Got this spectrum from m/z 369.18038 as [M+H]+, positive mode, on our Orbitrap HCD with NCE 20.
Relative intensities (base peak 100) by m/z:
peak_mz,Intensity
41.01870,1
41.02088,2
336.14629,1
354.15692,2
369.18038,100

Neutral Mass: 368.1736
Formula: C21H24N2O4
Smiles: CCOc1ccc(-c2cn(C)nc2-c2cc(OC)c(OC)c(OC)c2)cc1
Name: Tubulin inhibitor 1
